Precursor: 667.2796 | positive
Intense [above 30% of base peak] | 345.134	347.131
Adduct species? [2M+Na]+. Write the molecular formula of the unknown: C17H23ClN2O2. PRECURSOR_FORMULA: C34H46Cl2N4NaO4+. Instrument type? Bruker timsTOF Pro 2. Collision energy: 20/40/60 eV combined. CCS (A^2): 252.5.
